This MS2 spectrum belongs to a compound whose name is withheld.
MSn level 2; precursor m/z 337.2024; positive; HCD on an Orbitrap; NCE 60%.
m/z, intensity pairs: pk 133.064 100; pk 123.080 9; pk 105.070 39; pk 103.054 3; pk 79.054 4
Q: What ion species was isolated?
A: [M+H]+
Q: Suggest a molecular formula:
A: C20H24N4O
Q: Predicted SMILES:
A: Cc1ccc(C(=O)N2CCN(c3ccc(C4CC4)nn3)CC2)c(C)c1
